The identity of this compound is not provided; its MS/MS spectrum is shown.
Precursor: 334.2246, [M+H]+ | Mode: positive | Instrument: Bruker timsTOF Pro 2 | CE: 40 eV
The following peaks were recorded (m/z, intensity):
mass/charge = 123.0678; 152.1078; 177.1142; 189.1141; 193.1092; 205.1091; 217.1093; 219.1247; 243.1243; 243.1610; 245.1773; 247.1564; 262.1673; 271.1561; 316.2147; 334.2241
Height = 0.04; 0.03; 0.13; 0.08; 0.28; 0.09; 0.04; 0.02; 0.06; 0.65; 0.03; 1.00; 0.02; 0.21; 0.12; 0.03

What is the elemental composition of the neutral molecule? C17H27N5O2. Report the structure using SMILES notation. CN(C)C(=O)CC1(O)CCCN(c2cc(NCC3CC3)ncn2)C1. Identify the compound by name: 2-(1-{6-[(cyclopropylmethyl)amino]pyrimidin-4-yl}-3-hydroxypiperidin-3-yl)-N,N-dimethylacetamide.
